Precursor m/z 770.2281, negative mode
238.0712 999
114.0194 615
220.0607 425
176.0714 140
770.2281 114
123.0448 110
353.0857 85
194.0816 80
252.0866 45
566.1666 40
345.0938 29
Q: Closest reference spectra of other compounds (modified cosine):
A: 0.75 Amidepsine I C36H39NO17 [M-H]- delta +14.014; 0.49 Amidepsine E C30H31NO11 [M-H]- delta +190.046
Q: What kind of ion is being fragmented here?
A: [M-H]-
Q: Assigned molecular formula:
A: C37H41NO17
Q: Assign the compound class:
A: Tannins / Hydrolyzable tannins
Q: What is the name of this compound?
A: Amidepsine H
Q: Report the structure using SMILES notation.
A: COc1cc(C)c(C(=O)Oc2cc(C)c(C(=O)Oc3cc(C)c(C(=O)NC(C)C(=O)O)c(O)c3)c(OC3OC(CO)C(O)C(O)C3OC(C)=O)c2)c(OC)c1
Q: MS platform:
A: Orbitrap ID-X
Q: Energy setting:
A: 20% (normalized)
